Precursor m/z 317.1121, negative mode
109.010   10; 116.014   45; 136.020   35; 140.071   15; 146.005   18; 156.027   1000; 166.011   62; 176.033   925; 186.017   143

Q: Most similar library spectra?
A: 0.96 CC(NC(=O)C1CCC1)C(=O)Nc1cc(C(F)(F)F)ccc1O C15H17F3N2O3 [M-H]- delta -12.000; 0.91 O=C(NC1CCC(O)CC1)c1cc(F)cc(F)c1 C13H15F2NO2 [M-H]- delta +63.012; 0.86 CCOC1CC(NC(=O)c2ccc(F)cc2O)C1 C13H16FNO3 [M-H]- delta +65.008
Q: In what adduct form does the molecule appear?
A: [M-H]-
Q: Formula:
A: C14H17F3N2O3
Q: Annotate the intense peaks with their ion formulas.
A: 186.017 C8H3F3NO-; 176.033 C7H5F3NO-; 156.027 C7H4F2NO-
Q: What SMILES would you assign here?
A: CC(C)(C)C(=O)NCC(=O)Nc1cc(C(F)(F)F)ccc1O
Q: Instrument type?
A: Bruker timsTOF Pro 2
Q: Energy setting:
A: 40 eV
Q: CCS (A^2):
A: 172.7
